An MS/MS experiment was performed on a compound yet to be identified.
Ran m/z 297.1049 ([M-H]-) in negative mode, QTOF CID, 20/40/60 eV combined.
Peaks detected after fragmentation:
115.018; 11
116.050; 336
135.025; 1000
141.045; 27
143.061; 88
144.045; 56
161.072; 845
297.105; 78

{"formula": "C17H15FN2O2", "rdbe": "11", "groups": "amide; benzene ring; aryl fluoride", "smiles": "NC(=O)C1Cc2ccccc2N1C(=O)Cc1ccc(F)cc1", "name": "(2S)-1-[2-(4-fluorophenyl)acetyl]-2,3-dihydro-1H-indole-2-carboxamide"}
